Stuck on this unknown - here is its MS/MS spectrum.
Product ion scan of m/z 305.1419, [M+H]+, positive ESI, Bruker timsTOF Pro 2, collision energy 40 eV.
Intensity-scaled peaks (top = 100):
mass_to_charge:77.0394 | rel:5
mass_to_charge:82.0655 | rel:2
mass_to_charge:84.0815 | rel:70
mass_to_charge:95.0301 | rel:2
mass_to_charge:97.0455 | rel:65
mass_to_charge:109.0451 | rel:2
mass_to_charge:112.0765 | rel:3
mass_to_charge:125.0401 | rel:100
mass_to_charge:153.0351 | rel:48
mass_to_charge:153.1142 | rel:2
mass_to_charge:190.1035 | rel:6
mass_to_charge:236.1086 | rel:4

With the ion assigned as [M+H]+, the free molecule has mass 305.1419 - 1.0073 = 304.1346.
Taking C15H17FN4O2 from the 35 candidates at 10 ppm (+3.5 ppm error, RDBE 9).
Main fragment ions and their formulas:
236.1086 C13H15FNO2+, loss of C2H3N3
190.1035 C12H13FN+, loss of C3H5N3O2
153.0351 C8H6FO2+, loss of C7H12N4
125.0401 C7H6FO+, loss of C8H12N4O
97.0455 C6H6F+, loss of C9H12N4O2
84.0815 C5H10N+, loss of C10H8FN3O2; tetrahydropyridinium (piperidine type)
Fragmentation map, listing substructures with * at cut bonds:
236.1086 *C1CCCN(C(C(=O)O)c2ccc(F)cc2)C1
190.1035 *C1CCCN(C(*)c2ccc(F)cc2)C1
153.0351 *C(C(=O)O)c1ccc(F)cc1
97.0455 *c1ccc(F)cc1
Solution: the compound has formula C15H17FN4O2 and SMILES C1CC(n2cncn2)CN(C(C(=O)O)c2ccc(F)cc2)C1.
